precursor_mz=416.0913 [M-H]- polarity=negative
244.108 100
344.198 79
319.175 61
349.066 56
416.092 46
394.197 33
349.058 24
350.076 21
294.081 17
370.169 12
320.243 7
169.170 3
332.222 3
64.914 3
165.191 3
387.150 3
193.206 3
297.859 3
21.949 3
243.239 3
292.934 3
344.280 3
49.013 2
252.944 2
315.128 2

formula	C17H18F3N3O4S
precursor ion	C17H17F3N3O4S-
fragments	244.108 C13H14N3O2-
smiles	Cc1cc(=O)c(C(=O)NCCCS(C)(=O)=O)nn1-c1cccc(C(F)(F)F)c1
instrument	Bruker timsTOF Pro 2
collision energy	20 eV
ccs	202.7
